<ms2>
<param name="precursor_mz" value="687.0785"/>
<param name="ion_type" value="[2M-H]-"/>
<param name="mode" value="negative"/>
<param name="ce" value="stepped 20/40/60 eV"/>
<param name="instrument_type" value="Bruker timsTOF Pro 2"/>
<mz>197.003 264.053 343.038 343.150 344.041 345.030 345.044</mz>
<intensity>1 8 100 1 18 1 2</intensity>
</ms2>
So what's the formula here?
C14H11F3N2O3S
Formula, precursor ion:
C28H21F6N4O6S2-
